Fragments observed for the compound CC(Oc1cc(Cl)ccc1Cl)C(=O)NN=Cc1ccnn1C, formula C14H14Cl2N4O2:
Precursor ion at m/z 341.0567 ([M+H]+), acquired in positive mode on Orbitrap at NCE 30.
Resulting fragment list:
INTENSE, above 30% of base peak at m/z 180.1005, 108.0555.
MODERATE, 5-30% at m/z 341.0563, 179.0928, 151.0978, 137.0947, 123.0916, 83.0603.
